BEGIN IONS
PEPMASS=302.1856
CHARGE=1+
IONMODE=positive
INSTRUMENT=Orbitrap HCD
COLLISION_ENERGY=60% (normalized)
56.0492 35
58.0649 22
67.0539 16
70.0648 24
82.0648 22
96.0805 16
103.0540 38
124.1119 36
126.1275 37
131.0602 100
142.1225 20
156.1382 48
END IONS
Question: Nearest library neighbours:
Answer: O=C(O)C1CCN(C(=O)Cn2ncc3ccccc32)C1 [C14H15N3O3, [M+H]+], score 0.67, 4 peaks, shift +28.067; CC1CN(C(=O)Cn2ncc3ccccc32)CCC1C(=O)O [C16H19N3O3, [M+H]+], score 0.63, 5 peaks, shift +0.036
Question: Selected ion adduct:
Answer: [M+H]+
Question: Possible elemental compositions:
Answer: C14H27ClF3N (-0.3 ppm), C17H23N3O2 (-2.3 ppm), C10H20FN9O (+2.8 ppm); 8 CHNOPSFCl formulas within 5 ppm
Question: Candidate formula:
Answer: C17H23N3O2
Question: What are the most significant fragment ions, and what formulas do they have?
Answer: 156.1382 C9H18NO+, 131.0602 C8H7N2+, 126.1275 C8H16N+
Question: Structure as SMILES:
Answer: CCC1(CO)CCN(C(=O)Cn2cc3ccccc3n2)CC1
